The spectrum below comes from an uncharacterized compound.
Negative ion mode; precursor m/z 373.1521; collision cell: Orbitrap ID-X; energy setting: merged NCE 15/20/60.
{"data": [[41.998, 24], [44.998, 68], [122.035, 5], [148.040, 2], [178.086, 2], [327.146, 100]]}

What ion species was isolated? [M+HCOO]-. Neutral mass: 328.1535. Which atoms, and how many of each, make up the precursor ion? C18H21N4O5-. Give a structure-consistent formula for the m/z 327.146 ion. C17H19N4O3-. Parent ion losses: CH2O2 (formic acid from the adduct) to 327.146. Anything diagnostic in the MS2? 41.998 = cyanate. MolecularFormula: C17H20N4O3. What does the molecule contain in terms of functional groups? amide; benzene ring. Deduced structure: CC(C)Oc1ccc(C(=O)NCCNC(=O)c2cnccn2)cc1. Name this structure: N-{2-[(4-isopropoxybenzoyl)amino]ethyl}-2-pyrazinecarboxamide.
